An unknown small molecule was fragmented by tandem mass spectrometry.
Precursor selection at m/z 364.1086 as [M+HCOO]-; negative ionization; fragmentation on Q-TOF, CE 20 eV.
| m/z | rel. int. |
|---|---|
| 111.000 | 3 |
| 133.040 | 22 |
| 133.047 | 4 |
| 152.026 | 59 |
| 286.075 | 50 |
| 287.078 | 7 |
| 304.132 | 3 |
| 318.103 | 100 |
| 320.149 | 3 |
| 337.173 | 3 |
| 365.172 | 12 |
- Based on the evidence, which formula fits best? C16H18ClN3O2
- Annotation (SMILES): COCC(NC(=O)NCc1ccccn1)c1ccc(Cl)cc1
